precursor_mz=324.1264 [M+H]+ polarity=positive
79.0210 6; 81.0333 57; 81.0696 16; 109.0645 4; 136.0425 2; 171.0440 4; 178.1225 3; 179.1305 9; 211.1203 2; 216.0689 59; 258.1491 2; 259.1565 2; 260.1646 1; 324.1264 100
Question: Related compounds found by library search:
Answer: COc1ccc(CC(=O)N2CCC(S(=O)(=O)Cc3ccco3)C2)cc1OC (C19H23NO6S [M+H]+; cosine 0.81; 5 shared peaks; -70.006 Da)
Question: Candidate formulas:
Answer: C16H21NO4S (0.0 ppm), C9H16ClF2N9 (+1.9 ppm), C17H14FN5O (+2.7 ppm), C9H15F6N5O (+3.2 ppm); 23 CHNOPSFCl formulas within 5 ppm
Question: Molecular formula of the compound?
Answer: C16H21NO4S
Question: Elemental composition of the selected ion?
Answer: C16H22NO4S+
Question: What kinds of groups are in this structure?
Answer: amide; sulfone; pyrrolidine; furan
Question: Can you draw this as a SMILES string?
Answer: O=C(C1CC=CCC1)N1CCC(S(=O)(=O)Cc2ccco2)C1
Question: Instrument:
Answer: Orbitrap ID-X
Question: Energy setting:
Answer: NCE 20
